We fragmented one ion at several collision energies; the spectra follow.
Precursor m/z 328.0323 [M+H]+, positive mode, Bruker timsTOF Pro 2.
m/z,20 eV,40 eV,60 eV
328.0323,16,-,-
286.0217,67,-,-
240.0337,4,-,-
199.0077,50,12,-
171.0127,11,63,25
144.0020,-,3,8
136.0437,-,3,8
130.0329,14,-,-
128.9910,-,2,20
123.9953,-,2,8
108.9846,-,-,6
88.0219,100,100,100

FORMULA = C13H11ClFN3O2S
SMILES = CC(=O)N1CSCC1c1nc(-c2cccc(Cl)c2F)no1
NAME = 1-{4-[3-(3-chloro-2-fluorophenyl)-1,2,4-oxadiazol-5-yl]-1,3-thiazolidin-3-yl}ethan-1-one
